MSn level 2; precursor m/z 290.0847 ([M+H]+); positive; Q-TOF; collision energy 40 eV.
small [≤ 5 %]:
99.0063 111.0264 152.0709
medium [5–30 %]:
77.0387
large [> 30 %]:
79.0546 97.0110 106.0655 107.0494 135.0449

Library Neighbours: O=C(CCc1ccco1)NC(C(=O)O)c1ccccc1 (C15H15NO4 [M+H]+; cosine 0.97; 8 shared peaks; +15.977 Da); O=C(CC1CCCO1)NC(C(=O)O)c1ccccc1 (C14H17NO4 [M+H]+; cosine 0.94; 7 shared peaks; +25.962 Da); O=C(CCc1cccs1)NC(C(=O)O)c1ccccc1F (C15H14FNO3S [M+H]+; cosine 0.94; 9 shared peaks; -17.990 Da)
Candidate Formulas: C7H17ClFN5O2S (-0.4 ppm), C15H15NO3S (+0.6 ppm), C10H10F3N5O2 (-4.3 ppm), C12H13F2NO5 (+4.3 ppm), C9H20ClNO5S (+8.1 ppm); 39 CHNOPSFCl formulas within 10 ppm
Formula: C15H15NO3S
Smiles: O=C(CCc1cccs1)NC(C(=O)O)c1ccccc1
